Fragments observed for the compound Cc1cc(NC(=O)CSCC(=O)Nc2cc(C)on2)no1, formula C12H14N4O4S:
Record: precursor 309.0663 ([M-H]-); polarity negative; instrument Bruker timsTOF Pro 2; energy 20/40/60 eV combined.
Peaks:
major | 169.0080; 126.0018; 97.0412; 96.0332
moderate | 211.0183; 86.9913; 82.0299; 72.9757
CCS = 174.2
